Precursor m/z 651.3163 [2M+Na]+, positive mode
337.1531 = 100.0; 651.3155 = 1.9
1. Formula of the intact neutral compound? C18H22N2O3
2. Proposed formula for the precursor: C36H44N4NaO6+
3. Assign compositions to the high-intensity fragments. 337.1531 C18H22N2NaO3+
4. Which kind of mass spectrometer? Bruker timsTOF Pro 2
5. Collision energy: 20 eV
6. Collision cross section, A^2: 257.0
